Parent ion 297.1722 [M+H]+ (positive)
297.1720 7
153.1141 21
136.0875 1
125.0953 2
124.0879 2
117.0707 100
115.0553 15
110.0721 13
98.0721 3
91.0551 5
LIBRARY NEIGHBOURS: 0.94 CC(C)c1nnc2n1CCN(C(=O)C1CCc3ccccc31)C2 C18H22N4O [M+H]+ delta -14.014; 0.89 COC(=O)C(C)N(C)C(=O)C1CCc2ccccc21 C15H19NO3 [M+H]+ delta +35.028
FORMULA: C17H20N4O
DIAGNOSTIC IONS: 91.0551 = benzyl/tropylium
SMILES: CCc1nnc2n1CCN(C(=O)C1CCc3ccccc31)C2
INSTRUMENT: Bruker timsTOF Pro 2
COLLISION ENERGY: 40 eV
CCS: 166.9
